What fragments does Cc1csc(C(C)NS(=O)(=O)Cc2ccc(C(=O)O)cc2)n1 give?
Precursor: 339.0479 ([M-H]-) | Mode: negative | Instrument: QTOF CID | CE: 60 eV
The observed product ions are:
70.9958 (15)
77.9764 (3) "CH2O2S-"
78.9725 (50) "HNO2S-"
90.0472 (6) "C7H6-"
91.0559 (3) "C7H7-"
98.0063 (100) "C4H4NS-"
104.0523 (3)
134.0371 (2) "C8H6O2-"
170.0253 (3)
CCS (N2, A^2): 194.0
